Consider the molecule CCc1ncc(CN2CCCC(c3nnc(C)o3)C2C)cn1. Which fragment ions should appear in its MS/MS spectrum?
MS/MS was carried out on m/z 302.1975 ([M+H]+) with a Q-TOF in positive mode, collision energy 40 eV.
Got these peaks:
121.0766 [100] (C7H9N2+),
94.0656 [70] (C6H8N+),
139.0872 [57] (C7H11N2O+),
123.0922 [22] (C7H11N2+),
124.0890 [11] (C6H10N3+),
137.0713 [8] (C7H9N2O+),
80.0498 [6],
180.1139 [5] (C9H14N3O+),
106.0528 [4] (C6H6N2+),
111.0557 [4] (C5H7N2O+),
96.0810 [3] (C6H10N+),
162.1030 [3] (C9H12N3+),
93.0574 [2],
136.0874 [2] (C7H10N3+),
147.0919 [2] (C9H11N2+),
138.1032 [2] (C7H12N3+)
